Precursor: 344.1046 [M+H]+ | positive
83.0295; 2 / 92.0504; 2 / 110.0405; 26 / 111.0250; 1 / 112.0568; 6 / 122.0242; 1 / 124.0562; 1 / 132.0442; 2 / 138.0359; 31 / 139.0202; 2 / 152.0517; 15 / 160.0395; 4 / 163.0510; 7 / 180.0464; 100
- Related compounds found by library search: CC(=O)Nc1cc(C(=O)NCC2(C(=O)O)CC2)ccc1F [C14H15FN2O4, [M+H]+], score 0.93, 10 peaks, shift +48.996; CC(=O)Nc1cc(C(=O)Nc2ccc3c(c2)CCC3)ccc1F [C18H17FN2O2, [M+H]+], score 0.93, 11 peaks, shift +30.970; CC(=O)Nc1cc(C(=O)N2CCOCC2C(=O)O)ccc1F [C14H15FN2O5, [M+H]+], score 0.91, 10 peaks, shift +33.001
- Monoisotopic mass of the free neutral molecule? 343.0968
- Candidate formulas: C17H14FN3O4 (+1.4 ppm), C13H19ClN5O2P (+2.4 ppm), C12H18ClN7OS (-2.6 ppm), C13H18F4NO3P (+3.7 ppm), C17H14F5NO (-6.5 ppm); 82 CHNOPSFCl formulas within 10 ppm
- State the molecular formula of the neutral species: C17H14FN3O4
- Label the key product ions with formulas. 180.0464 C9H7FNO2+, 152.0517 C8H7FNO+, 138.0359 C7H5FNO+, 112.0568 C6H7FN+, 110.0405 C6H5FN+
- Compound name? 3-acetamido-4-fluoro-N-(3-methyl-2-oxo-2,3-dihydro-1,3-benzoxazol-6-yl)benzamide
- SMILES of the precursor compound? CC(=O)Nc1cc(C(=O)Nc2ccc3c(c2)oc(=O)n3C)ccc1F
- MS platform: Bruker timsTOF Pro 2
- Energy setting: 40 eV
- Collision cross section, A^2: 186.0
